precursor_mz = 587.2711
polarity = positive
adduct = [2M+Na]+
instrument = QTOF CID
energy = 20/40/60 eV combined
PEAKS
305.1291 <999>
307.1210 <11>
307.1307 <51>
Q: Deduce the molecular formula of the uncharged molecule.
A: C14H22N2O2S
